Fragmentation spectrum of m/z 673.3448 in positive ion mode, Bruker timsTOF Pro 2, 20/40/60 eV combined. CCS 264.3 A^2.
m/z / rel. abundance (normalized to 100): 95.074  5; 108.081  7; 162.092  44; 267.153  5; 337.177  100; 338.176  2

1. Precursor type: [2M+H]+
2. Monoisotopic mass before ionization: 336.1699
3. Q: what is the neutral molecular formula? C18H20N6O
4. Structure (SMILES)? Cc1cc(C(=O)Nc2ccc(Cc3nnn[nH]3)cc2)c(C)n1C1CC1
